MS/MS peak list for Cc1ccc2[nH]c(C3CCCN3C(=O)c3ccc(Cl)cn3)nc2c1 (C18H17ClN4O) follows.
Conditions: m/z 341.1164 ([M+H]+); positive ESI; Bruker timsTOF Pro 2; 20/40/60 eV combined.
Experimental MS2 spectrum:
{185.108, 100}
{341.117, 58}
{170.084, 37}
{111.995, 12}
{183.092, 6}
{169.077, 6}
{139.990, 5}
{146.084, 3}
{145.077, 3}
{133.076, 2}
{155.061, 2}
Ion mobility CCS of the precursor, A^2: 184.0
